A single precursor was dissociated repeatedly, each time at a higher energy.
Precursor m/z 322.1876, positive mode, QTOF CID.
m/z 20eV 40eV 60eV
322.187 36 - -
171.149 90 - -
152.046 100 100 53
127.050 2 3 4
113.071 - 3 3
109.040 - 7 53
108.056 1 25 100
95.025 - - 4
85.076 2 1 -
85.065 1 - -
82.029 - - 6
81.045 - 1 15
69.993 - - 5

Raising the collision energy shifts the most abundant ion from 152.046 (C6H6N3O2+) to 108.056 (C5H6N3+).
1. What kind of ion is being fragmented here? [M+H]+
2. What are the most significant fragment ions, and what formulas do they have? 171.149 C9H19N2O+; 152.046 C6H6N3O2+; 109.040 C5H5N2O+; 108.056 C5H6N3+; 81.045 C4H5N2+
3. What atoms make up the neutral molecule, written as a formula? C15H23N5O3
4. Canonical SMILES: COc1nccc(NC(=O)N2CCN(C(=O)C(C)(C)C)CC2)n1
